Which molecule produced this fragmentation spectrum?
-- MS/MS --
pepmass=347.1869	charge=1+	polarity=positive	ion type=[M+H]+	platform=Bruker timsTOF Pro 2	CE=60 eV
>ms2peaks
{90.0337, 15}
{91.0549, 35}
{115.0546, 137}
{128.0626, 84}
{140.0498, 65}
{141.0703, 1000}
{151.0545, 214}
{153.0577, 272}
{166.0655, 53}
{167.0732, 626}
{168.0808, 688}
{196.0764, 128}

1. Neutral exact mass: 346.1794
2. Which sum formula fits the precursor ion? C21H23N4O+
3. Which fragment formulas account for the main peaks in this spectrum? 196.0764 C13H10NO+; 168.0808 C12H10N+; 167.0732 C12H9N+; 153.0577 C11H7N+; 151.0545 C12H7+
4. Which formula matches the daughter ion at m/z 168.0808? C12H10N+
5. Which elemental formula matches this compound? C21H22N4O
6. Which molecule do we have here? 3-[3-(1H-imidazol-1-yl)piperidine-1-carbonyl]-2-methyl-6-phenylpyridine
7. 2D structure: Cc1nc(-c2ccccc2)ccc1C(=O)N1CCCC(n2ccnc2)C1
